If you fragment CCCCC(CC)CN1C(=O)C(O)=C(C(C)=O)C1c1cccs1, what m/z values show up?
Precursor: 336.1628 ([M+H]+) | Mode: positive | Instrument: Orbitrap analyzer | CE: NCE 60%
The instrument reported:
msms:
  - [137.0051, 100]
  - [109.0102, 24]
  - [43.0177, 9]
  - [70.0283, 5]
  - [57.0696, 3]
  - [179.0159, 3]
  - [71.0851, 3]
  - [182.1537, 2]
